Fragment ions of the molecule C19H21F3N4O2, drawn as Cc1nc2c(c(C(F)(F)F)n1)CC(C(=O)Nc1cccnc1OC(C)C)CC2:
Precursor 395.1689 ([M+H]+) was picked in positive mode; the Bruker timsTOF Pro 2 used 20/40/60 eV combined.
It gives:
(93.0453, 151)|(111.0560, 999)|(154.0468, 38)|
(174.0533, 58)|(195.0739, 57)|(200.0565, 43)|
(213.0642, 21)|(215.0798, 535)|(243.0751, 126)|
(335.1132, 138)|(353.1229, 553)|(395.1704, 21)
CCS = 186.6
